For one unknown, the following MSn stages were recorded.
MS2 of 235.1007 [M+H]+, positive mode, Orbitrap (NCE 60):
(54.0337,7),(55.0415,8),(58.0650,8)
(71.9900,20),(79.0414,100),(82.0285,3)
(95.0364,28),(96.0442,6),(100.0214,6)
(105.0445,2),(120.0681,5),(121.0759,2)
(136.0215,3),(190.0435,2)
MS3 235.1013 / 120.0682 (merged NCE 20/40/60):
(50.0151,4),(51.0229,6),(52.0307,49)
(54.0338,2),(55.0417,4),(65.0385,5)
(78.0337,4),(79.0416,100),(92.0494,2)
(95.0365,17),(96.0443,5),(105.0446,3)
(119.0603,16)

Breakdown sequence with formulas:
C11H15N4S+, minus C4H7N2S gives C7H8N2+
- What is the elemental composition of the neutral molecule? C11H14N4S
- Propose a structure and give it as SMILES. c1(C(C)=NNC(=S)N2CCC2)ccccn1
